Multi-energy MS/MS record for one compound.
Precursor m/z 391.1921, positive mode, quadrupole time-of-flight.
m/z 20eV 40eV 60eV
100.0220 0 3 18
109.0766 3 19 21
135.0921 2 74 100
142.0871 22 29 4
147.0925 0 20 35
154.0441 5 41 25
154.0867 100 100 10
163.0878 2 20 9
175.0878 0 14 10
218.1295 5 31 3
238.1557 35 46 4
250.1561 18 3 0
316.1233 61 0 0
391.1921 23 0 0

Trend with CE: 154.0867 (C8H12NO2+) dominant early, 135.0921 (C8H11N2+) dominant late.
1. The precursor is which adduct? [M+H]+
2. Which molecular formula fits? C18H26N6O2S
3. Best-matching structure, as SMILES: COCCN1C(=O)CC(CNc2nc(C3CC3)ns2)C1c1cnn(C)c1C
